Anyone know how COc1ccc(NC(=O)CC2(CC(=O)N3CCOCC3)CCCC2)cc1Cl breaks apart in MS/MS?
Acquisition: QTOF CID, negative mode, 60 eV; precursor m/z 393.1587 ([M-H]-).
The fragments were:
{"peaks": [[119.0525,0.03],[140.9979,1.00],[167.9832,0.41],[168.9860,0.54]]}
CCS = 219.8
